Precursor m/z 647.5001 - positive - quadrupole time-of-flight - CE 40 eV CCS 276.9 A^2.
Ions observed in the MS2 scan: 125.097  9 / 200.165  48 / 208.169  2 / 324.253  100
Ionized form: [2M+H]+
Deduce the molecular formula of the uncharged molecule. C19H33NO3
For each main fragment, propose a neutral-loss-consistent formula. 324.253 C19H34NO3+, 200.165 C11H22NO2+, 125.097 C8H13O+
Total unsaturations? 4
Propose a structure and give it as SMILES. CC1(C)C(C(=O)N2CCC(OCC3CCCCO3)CC2)C1(C)C
Name: 4-[(oxan-2-yl)methoxy]-1-(2,2,3,3-tetramethylcyclopropanecarbonyl)piperidine
